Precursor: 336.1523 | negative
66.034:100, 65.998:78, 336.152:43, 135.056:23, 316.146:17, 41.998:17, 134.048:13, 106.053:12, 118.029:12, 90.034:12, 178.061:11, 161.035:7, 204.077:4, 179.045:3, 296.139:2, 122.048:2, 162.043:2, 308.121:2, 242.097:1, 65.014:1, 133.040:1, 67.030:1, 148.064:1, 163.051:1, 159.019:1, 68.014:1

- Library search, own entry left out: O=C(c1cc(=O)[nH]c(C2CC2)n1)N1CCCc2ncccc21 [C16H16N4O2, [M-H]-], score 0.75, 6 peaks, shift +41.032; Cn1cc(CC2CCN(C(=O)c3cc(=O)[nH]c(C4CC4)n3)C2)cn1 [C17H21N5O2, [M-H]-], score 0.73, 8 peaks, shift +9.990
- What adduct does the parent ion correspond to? [M-H]-
- Formula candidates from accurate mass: C12H22ClF2N7 (+0.7 ppm), C17H21F2N3O2 (-1.8 ppm), C10H21F2N9S (-3.8 ppm); 20 CHNOPSFCl formulas within 5 ppm
- What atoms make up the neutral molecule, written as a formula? C17H21F2N3O2
- Top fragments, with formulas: 316.146 C17H19FN3O2-, 135.056 C7H7N2O-, 134.048 C7H6N2O-, 118.029 C7H4NO-, 106.053 C6H6N2-, 90.034 C6H4N-, 66.034 C4H4N-, 41.998 CNO-
- SMILES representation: O=C(c1cnc(C2CC2)[nH]c1=O)N1C2CCC1CC(CC(F)F)C2
- Instrument: Orbitrap ID-X
- Which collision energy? NCE 60%
